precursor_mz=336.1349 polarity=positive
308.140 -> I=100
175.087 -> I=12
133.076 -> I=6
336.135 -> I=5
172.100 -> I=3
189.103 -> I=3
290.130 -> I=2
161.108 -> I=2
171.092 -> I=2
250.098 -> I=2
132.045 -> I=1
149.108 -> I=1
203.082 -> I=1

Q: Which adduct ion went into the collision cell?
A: [M+H]+
Q: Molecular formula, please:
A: C19H17N3O3
Q: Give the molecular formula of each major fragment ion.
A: 308.140 C18H18N3O2+; 175.087 C10H11N2O+; 172.100 C11H12N2+; 133.076 C8H9N2+
Q: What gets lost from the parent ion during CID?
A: CO (carbon monoxide) to 308.140
Q: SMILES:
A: c1ccc(OCC(=O)N2c3ccccc3NC(=O)C2(C)C)c(C#N)c1
Q: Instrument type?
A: Bruker timsTOF Pro 2
Q: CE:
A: 20 eV
Q: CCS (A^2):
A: 171.4
